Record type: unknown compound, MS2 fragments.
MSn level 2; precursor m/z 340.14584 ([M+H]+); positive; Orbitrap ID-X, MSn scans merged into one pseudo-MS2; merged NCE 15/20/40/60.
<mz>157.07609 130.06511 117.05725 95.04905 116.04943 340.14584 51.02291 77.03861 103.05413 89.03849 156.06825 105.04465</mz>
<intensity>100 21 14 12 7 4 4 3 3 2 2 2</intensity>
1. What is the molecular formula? C19H18FN3O2
2. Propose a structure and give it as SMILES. c1(F)c(OC)cccc1C(=O)N(C)Cc1ccn(-c2ccccc2)n1
